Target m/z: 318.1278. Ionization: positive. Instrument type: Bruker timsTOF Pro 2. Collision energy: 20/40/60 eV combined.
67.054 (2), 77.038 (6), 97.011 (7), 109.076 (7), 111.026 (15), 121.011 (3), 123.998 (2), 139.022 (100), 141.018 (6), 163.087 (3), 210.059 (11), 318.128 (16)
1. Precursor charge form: [M+H]+
2. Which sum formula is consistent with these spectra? C16H19N3O2S
3. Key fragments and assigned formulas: 210.059 C10H12NO2S+, 139.022 C7H7OS+, 111.026 C6H7S+
4. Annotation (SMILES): CCc1ccsc1C(=O)NCCC(=O)NCc1ccncc1
